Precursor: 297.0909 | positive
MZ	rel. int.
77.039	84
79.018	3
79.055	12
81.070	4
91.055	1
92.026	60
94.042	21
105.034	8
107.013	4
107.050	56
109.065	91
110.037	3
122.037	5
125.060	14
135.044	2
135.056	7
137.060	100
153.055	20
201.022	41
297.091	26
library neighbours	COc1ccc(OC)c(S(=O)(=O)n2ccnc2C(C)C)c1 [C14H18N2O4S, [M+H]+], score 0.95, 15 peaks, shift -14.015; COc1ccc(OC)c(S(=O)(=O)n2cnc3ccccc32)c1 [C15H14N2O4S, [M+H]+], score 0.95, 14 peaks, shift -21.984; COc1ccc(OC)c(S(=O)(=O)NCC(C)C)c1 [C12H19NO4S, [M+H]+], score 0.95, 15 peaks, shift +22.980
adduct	[M+H]+
formula	C13H16N2O4S
fragments	137.060 C8H9O2+; 109.065 C7H9O+; 77.039 C6H5+
diagnostic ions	77.039 = phenyl
groups	methoxy, benzene ring, pyrazole
smiles	COc1ccc(OC)c(S(=O)(=O)n2nc(C)cc2C)c1
name	1-(2,5-dimethoxybenzenesulfonyl)-3,5-dimethyl-1H-pyrazole
instrument	Bruker timsTOF Pro 2
collision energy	stepped 20/40/60 eV
ccs	158.5
